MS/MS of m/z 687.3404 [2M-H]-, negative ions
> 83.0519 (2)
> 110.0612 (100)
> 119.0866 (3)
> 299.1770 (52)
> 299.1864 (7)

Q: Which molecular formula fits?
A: C19H24N2O4
Q: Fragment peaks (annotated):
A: 299.1770 C18H23N2O2-; 119.0866 C9H11-; 110.0612 C6H8NO-
Q: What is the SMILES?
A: CC(C)(C(=O)N1CCN(C(=O)C2(C(=O)O)CC2)CC1)c1ccccc1
Q: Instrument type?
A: Bruker timsTOF Pro 2
Q: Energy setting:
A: 60 eV
Q: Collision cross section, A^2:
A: 252.2
